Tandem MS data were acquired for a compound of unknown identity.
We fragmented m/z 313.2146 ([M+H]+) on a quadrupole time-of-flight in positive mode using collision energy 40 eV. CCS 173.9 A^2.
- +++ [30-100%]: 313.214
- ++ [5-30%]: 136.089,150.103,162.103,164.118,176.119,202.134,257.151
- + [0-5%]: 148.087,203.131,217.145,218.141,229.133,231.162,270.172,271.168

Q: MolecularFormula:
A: C17H24N6
Q: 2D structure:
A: CC(C)c1nccc(N2CCC(c3nncn3C3CC3)CC2)n1
